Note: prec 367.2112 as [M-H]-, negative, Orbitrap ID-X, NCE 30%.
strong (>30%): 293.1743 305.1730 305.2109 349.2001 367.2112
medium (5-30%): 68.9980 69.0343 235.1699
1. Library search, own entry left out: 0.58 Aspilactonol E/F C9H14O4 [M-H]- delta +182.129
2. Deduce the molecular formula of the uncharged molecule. C20H32O6
3. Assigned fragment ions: 305.2109 C19H29O3-, 305.1730 C18H25O4-, 293.1743 C17H25O4-
